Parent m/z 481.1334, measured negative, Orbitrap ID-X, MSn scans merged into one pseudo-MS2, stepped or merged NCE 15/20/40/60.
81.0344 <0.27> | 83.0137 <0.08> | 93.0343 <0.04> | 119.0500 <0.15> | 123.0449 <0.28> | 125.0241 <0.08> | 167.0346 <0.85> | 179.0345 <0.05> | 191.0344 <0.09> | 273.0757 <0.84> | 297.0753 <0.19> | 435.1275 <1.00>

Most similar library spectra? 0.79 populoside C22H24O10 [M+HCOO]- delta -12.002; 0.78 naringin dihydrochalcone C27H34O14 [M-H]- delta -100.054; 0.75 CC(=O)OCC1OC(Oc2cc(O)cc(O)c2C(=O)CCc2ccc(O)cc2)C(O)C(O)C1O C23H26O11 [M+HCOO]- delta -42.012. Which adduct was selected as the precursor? [M+HCOO]-. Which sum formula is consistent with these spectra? C21H24O10. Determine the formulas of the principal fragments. 435.1275 C21H23O10-, 273.0757 C15H13O5-, 167.0346 C8H7O4-, 123.0449 C7H7O2-, 81.0344 C5H5O-. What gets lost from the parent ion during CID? CH2O2 (formic acid from the adduct) to 435.1275. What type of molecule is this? Phenylpropanoids and polyketides > Flavonoids > Flavonoid glycosides. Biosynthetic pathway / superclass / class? Shikimates and Phenylpropanoids / Flavonoids / Chalcones. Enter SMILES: O=C(CCc1ccc(O)cc1)c1c(O)cc(OC2OC(CO)C(O)C(O)C2O)cc1O. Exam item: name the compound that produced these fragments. Trilobatin. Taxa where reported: Lithocarpus polystachyus, Lithocarpus litseifolius, Lithocarpus pachyphyllus and 2 more.
